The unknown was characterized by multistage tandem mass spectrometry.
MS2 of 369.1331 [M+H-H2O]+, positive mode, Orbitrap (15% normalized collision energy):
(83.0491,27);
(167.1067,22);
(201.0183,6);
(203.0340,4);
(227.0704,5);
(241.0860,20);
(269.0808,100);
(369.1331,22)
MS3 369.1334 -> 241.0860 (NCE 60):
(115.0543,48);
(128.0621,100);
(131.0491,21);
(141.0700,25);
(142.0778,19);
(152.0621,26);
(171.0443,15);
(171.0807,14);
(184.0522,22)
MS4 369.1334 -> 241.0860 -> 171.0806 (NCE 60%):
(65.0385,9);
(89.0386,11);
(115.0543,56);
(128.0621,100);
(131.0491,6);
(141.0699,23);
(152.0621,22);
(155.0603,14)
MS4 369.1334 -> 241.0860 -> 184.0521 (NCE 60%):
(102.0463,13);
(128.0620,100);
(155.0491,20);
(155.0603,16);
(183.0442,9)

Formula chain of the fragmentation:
C21H21O6+ -(C6H8O3)-> C15H13O3+ -(C3H5O)-> C12H8O2+
Formula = C21H22O7
Smiles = CC=C(C)C(=O)OC(C)(C)C(O)COc1c2occc2cc2ccc(=O)oc12
Name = [3-hydroxy-2-methyl-4-(7-oxofuro[3,2-g]chromen-9-yl)oxybutan-2-yl] (Z)-2-methylbut-2-enoate
